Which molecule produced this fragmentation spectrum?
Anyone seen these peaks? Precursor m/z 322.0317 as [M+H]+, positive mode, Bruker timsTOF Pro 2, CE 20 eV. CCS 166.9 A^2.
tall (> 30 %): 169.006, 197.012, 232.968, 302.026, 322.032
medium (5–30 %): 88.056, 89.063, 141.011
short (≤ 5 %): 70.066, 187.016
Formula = C12H13ClFNO4S
Smiles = Cc1c(Cl)cc(C(=O)O)cc1S(=O)(=O)N1CCC(F)C1
